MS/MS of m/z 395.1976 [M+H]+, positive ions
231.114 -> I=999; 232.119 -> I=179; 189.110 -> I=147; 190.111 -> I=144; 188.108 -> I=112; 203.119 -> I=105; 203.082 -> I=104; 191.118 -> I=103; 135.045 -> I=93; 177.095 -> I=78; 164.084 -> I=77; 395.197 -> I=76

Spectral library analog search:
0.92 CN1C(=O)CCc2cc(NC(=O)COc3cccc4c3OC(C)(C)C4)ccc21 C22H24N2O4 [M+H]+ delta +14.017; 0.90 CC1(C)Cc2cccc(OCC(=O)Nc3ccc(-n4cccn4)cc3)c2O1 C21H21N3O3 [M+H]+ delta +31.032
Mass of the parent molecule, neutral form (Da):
394.1893
Anyone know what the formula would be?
C23H26N2O4
Major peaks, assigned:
231.114 C13H15N2O2+; 203.119 C12H15N2O+; 203.082 C11H11N2O2+; 190.111 C11H14N2O+; 188.108 C12H14NO+
Functional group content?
amide, lactam, benzene ring
Proposed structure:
c1(OCC(=O)Nc2ccc3c(c2)CCC(=O)N3CC)cccc2c1OC(C)(C)C2
Instrument:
Bruker timsTOF Pro 2
Energy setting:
40 eV
CCS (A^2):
208.3
